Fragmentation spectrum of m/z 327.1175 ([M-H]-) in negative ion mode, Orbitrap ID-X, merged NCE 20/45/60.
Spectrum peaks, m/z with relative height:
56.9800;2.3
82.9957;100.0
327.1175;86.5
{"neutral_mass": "328.1245", "precursor_ion": "C18H19N2O2S-", "fragments": "82.9957 C4H3S-", "formula": "C18H20N2O2S", "rdbe": "10", "groups": "amide; benzene ring; piperidine; thiophene", "smiles": "CC1CCN(C(=O)c2cccc(NC(=O)c3cccs3)c2)CC1"}
